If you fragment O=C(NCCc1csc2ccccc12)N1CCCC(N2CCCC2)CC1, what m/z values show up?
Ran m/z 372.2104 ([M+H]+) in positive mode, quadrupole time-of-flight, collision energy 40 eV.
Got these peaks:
81.071 (4%) (C6H9+); 96.081 (5%) (C6H10N+); 98.061 (3%) (C5H8NO+); 98.097 (100%) (C6H12N+); 124.076 (13%) (C7H10NO+); 126.092 (6%) (C7H12NO+); 161.043 (4%) (C10H9S+); 167.119 (3%) (C9H15N2O+); 195.150 (5%) (C11H19N2O+); 301.138 (8%) (C17H21N2OS+)
CCS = 179.0
